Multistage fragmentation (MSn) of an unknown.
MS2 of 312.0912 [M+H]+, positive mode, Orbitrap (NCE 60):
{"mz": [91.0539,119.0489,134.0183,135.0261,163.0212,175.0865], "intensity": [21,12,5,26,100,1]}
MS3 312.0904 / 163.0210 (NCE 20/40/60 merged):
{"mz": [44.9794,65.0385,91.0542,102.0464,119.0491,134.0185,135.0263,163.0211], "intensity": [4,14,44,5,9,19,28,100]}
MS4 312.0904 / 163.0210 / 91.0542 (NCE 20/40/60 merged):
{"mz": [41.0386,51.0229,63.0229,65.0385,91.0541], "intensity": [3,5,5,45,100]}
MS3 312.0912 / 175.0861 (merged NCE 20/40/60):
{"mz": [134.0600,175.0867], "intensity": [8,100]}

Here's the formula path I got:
C15H14N5OS+, minus C6H7N5 gives C9H7OS+
Question: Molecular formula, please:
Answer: C15H13N5OS
Question: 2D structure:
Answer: Cc1cc(NCc2cc(-c3ccco3)cs2)n2ncnc2n1
